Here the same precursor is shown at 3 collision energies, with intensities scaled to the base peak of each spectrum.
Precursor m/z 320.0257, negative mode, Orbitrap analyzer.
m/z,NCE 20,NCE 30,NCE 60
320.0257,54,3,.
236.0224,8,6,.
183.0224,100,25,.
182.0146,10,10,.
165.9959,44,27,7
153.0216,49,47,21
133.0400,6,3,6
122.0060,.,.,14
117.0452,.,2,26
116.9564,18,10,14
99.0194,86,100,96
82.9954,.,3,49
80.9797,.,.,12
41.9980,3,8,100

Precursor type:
[M-H]-
Molecular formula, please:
C14H12ClN3O2S
Which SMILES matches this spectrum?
O=C(CNC(=O)c1cccs1)NN=Cc1cccc(Cl)c1
Any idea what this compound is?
N-{2-[2-(3-chlorobenzylidene)hydrazino]-2-oxoethyl}-2-thiophenecarboxamide
